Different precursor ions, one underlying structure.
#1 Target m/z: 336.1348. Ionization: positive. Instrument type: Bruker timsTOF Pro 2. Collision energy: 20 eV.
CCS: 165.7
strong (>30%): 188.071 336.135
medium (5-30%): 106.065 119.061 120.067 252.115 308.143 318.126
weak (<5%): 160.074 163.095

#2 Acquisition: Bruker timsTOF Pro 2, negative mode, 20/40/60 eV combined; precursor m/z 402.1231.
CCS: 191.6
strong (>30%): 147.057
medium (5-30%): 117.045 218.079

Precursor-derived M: 367.1537 from 336.1348 as [M+H-CH3OH]+, 367.1537 from 402.1231 as [M+Cl]-.
- What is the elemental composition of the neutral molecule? C20H21N3O4
- Major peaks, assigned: from the [M+H-CH3OH]+ precursor, 318.126 C19H16N3O2+, 308.143 C18H18N3O2+, 252.115 C15H14N3O+, 188.071 C11H10NO2+, 119.061 C7H7N2+
- Give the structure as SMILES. COCc1cccc(NC(=O)CCC(=O)N2CC(=O)Nc3ccccc32)c1
